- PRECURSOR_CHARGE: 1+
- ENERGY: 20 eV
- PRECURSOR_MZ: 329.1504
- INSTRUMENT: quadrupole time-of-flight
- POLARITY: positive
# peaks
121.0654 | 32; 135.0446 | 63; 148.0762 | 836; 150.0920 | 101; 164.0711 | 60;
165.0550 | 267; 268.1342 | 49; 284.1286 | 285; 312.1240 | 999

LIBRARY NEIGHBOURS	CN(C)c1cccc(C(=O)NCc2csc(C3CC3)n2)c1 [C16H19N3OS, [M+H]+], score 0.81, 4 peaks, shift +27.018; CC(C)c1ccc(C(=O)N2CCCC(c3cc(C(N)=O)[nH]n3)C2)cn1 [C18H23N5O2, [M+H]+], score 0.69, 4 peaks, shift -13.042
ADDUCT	[M+H]+
CANDIDATE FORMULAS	C21H19F3 (-2.3 ppm), C18H20N2O4 (+2.5 ppm), C10H25ClN6O2S (-5.2 ppm), C18H20F4O (-5.8 ppm), C11H17FN8O3 (+7.2 ppm); 51 CHNOPSFCl formulas within 10 ppm
FORMULA	C18H20N2O4
FRAGMENTS	312.1240 C18H18NO4+; 284.1286 C17H18NO3+; 165.0550 C9H9O3+; 150.0920 C9H12NO+; 148.0762 C9H10NO+
RDBE	10
GROUPS	amide; methoxy; benzene ring
SMILES	COc1ccc(C)cc1NC(=O)COc1cc(C)ccc1C(N)=O
